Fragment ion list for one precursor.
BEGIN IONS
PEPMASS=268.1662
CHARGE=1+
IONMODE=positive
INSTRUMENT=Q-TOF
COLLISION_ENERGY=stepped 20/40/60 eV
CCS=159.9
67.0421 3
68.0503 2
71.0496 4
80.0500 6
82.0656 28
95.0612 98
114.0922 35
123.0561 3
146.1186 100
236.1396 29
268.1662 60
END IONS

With [M+H]+ as the ion type, we get M = 268.1662 - 1.0073 = 267.1589.
Within 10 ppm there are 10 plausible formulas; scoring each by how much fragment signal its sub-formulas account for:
C10H22FN3O4 -1.9 ppm, 45%
C13H21N3O3 +2.4 ppm, 91%
C11H26NO4P -3.8 ppm, 45%
C7H22N7O2P +6.2 ppm, 65%
Consensus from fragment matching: C13H21N3O3 (+2.4 ppm error, RDBE 5).
Identify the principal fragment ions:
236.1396 C12H18N3O2+, loss of methanol (CH4O)
146.1186 C7H16NO2+, loss of C6H6N2O
114.0922 C6H12NO+, loss of C7H10N2O2
95.0612 C5H7N2+, loss of C8H15NO3
82.0656 C5H8N+, loss of C8H14N2O3
Proposed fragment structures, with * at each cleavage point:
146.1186 *N1CC(OC)CC1COC
95.0612 *Cc1ccn(C)n1
Taken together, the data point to COCC1CC(OC)CN1C(=O)Cc1ccn(C)n1 (C13H21N3O3).
